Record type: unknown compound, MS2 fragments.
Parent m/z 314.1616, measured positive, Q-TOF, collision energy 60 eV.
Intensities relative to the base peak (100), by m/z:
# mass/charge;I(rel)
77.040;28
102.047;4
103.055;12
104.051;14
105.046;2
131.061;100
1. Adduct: [M+H]+
2. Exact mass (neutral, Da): 313.1539
3. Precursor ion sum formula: C16H20N5O2+
4. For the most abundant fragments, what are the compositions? 131.061 C8H7N2+; 77.040 C6H5+
5. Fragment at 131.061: C8H7N2+
6. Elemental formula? C16H19N5O2
7. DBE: 10
8. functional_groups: secondary amine; benzene ring; pyrazole
9. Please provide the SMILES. n1oc(C2CCC(CNCc3ccc4cn[nH]c4c3)O2)nc1C
